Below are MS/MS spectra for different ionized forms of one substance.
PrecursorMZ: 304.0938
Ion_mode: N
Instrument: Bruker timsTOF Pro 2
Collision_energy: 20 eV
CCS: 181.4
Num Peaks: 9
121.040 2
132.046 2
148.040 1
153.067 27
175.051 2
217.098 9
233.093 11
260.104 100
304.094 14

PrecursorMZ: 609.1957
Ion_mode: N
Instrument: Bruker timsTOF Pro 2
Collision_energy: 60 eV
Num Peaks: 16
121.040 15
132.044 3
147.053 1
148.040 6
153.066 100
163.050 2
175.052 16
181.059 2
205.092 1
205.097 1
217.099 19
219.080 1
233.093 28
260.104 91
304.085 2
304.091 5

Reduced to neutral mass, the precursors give 305.1011 from 304.0938 as [M-H]-; 305.1015 from 609.1957 as [2M-H]-.
{"formula": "C14H15N3O5", "fragments": "from the [2M-H]- precursor, 260.104 C13H14N3O3-, 217.099 C12H13N2O2-, 175.052 C9H7N2O2-, 153.066 C7H9N2O2-, 121.040 C6H5N2O-", "smiles": "CC(C)N1C(=O)CC(NC(=O)c2ccc(C(=O)O)nc2)C1=O", "name": "5-{[2,5-dioxo-1-(propan-2-yl)pyrrolidin-3-yl]carbamoyl}pyridine-2-carboxylic acid"}
